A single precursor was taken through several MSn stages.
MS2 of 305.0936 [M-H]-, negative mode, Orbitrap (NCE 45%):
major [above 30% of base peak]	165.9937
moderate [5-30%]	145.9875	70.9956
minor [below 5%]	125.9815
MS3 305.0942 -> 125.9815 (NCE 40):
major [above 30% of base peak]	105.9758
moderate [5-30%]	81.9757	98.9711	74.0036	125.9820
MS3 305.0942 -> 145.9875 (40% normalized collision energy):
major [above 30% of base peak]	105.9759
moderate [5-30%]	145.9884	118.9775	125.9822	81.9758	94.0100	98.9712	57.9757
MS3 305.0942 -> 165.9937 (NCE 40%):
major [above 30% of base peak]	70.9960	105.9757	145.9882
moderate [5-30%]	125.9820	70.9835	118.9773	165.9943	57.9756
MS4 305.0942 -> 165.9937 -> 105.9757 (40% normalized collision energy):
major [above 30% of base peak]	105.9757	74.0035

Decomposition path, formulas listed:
C13H16F3N2OS- -(C8H15F2NO)-> C5HFNS-
C13H16F3N2OS- -(C8H14FNO)-> C5H2F2NS-
C13H16F3N2OS- -(C8H13NO)-> C5H3F3NS- -(F3H3)-> C5NS-
Give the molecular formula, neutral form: C13H17F3N2OS
Which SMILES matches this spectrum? CCC1(CNC(=O)Cc2nc(C(F)(F)F)cs2)CCC1
